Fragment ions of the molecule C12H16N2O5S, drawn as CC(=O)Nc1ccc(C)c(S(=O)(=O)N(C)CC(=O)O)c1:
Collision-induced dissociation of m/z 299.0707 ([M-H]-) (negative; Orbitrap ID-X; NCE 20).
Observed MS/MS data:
64.970 / 5.1 HO2S-, 148.076 / 5.8 C9H10NO-, 212.038 / 100.0 C9H10NO3S-, 299.070 / 37.3 C12H15N2O5S-
